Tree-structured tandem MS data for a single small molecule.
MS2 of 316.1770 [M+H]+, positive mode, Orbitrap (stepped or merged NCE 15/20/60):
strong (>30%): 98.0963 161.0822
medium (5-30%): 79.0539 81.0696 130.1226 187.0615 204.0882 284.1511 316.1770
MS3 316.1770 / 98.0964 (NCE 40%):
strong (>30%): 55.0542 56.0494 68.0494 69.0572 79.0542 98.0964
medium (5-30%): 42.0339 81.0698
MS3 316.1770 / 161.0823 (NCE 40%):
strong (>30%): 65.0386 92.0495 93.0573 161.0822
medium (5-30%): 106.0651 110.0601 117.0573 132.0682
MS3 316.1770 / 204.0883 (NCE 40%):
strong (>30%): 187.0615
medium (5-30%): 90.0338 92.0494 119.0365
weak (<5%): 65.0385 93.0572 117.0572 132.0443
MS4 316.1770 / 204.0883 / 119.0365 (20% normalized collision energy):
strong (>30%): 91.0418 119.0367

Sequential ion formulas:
C16H22N5O2+, minus C10H10N4O2 gives C6H12N+
C16H22N5O2+, minus C8H13NO2 gives C8H9N4+
C16H22N5O2+, minus C7H12O gives C9H10N5O+, minus C2H5N4 gives C7H5NO+
1. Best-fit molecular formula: C16H21N5O2
2. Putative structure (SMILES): COCCC1(CNC(=O)Nc2cccc(-n3ccnn3)c2)CC1
